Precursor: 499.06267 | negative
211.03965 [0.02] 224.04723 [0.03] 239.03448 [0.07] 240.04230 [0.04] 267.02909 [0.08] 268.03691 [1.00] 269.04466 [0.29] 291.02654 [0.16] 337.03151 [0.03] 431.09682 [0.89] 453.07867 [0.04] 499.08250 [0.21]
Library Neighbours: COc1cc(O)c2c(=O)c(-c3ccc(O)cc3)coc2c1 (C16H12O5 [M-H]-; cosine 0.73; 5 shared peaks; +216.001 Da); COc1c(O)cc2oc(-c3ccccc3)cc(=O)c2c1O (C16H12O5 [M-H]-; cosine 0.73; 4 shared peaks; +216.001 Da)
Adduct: [M+Cl]-
Candidate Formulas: C21H16F4N4O2S (+0.6 ppm), C16H24Cl2F2N2O7 (+0.9 ppm), C17H18FN8O3PS (-2.5 ppm), C11H23ClF5N6O2PS (-3.6 ppm); 208 CHNOPSFCl formulas within 5 ppm
Formula: C21H16F4N4O2S
Rdbe: 14
Smiles: CNC(=O)c1ccc(N2C(=S)N(c3ccc(C#N)c(C(F)(F)F)c3)C(=O)C2(C)C)cc1F
Name: Enzalutamide
Instrument: Orbitrap ID-X, MSn scans merged into one pseudo-MS2
Collision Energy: NCE 15/20/40/60 merged
